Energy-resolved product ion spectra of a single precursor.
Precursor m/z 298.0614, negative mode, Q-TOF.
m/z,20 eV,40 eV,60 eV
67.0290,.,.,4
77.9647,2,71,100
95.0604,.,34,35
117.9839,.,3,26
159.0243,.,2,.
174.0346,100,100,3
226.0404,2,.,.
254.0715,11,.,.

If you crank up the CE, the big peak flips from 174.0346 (C5H8N3O2S-) to 77.9647 (NO2S-).
Q: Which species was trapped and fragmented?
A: [M-H]-
Q: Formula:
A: C10H13N5O4S
Q: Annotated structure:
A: n1cc(S(=O)(=O)Nc2cc(C(=O)O)n(C)n2)cn1CC
